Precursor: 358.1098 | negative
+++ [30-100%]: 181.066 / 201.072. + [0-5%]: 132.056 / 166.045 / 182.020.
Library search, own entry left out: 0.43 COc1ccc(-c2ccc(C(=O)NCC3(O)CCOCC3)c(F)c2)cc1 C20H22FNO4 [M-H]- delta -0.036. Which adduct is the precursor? [M-H]-. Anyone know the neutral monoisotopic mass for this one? 359.1169. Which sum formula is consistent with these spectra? C19H18FNO5. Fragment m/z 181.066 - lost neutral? C6H8FNO4. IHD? 11. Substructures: carboxylic acid, amide, methoxy, benzene ring, morpholine, aryl fluoride. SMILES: COc1ccc(-c2ccc(C(=O)N3CCOC(C(=O)O)C3)c(F)c2)cc1. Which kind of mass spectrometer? Bruker timsTOF Pro 2. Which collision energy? 40 eV. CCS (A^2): 210.2.
